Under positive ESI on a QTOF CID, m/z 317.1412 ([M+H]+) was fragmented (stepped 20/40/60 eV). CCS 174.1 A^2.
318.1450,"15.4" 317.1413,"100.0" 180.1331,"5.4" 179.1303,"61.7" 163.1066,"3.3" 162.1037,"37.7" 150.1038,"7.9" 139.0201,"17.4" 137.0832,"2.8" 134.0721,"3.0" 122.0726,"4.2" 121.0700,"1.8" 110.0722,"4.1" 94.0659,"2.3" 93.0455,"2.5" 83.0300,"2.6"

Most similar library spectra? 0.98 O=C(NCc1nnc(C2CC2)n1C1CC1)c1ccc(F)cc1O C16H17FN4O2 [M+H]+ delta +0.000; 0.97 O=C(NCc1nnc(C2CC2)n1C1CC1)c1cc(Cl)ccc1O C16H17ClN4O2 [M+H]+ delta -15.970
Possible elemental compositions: C17H21N2O2P (-0.4 ppm), C16H17FN4O2 (+1.2 ppm), C15H22ClFN2O2 (-4.6 ppm); 47 CHNOPSFCl formulas within 10 ppm
Candidate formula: C16H17FN4O2
Give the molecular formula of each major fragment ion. 139.0201 C7H4FO2+
Detected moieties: amide, phenol, benzene ring, aryl fluoride
Candidate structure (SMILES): O=C(NCc1nnc(C2CC2)n1C1CC1)c1c(O)cccc1F
